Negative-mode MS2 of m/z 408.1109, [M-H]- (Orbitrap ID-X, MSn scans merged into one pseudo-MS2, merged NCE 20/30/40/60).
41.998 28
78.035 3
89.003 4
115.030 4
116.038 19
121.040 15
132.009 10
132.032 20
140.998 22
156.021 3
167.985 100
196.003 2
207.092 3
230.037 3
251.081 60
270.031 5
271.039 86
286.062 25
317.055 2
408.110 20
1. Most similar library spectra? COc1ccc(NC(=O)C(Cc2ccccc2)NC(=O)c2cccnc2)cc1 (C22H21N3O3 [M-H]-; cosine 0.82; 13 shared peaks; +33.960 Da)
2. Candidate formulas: C20H16FN5O4 (-1.1 ppm), C11H18F2N9O4P (-1.4 ppm), C22H20ClN3O3 (-2.8 ppm), C15H25ClF4NO3P (-3.7 ppm); 89 CHNOPSFCl formulas within 5 ppm
3. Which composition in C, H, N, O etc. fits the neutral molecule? C22H20ClN3O3
4. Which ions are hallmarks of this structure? 41.998 = cyanate
5. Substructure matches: amide; methoxy; benzene ring; pyridine; aryl chloride
6. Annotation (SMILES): COc1ccc(NC(=O)C(Cc2ccccc2)NC(=O)c2cccnc2)cc1Cl
